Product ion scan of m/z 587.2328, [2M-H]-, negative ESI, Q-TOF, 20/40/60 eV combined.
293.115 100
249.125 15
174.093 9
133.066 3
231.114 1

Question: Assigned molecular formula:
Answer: C14H18N2O5
Question: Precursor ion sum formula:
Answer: C28H35N4O10-
Question: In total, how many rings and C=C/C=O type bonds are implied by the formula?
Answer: 7
Question: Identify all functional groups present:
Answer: carboxylic acid; amide; methoxy; benzene ring
Question: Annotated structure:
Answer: COCC(C)(NC(=O)c1ccc(C)c(C(=O)O)c1)C(N)=O
